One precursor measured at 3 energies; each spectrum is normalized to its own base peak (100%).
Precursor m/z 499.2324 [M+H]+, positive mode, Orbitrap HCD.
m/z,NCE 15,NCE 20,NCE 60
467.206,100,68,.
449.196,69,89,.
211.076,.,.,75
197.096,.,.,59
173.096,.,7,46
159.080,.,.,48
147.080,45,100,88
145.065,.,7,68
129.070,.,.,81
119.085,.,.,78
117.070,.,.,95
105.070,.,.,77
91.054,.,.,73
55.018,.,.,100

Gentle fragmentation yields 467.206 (C27H31O7+) as the main ion, while stronger fragmentation makes 55.018 (C3H3O+) the main ion.
Formula	C28H34O8
Class	Triterpenoids
Np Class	Terpenoids; Triterpenoids
Name	Deacetylnimbin
Smiles	COC(=O)CC1C2(C)C3=C(C)C(c4ccoc4)CC3OC2C(O)C2C(C)(C(=O)OC)C=CC(=O)C21C
Main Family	Meliaceae
